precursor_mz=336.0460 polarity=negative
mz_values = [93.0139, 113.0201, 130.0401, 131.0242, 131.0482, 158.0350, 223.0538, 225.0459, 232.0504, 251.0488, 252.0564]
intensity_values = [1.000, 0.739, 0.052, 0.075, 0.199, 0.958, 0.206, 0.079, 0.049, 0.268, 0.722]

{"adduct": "[M+Cl]-", "candidate_formulas": "C11H16ClN5OS (+0.6 ppm), C10H16N5O2PS (+1.2 ppm), C11H15F4NO2S (+2.1 ppm), C10H14F3NO6 (-2.4 ppm), C14H9F2N5O (-3.0 ppm); 22 CHNOPSFCl formulas within 5 ppm", "formula": "C14H9F2N5O", "groups": "amide; benzene ring; aryl fluoride", "smiles": "c1cc(F)cc(F)c1C(=O)Nc1ccc(-n2cnnn2)cc1", "instrument": "Orbitrap ID-X", "collision_energy": "NCE 60"}
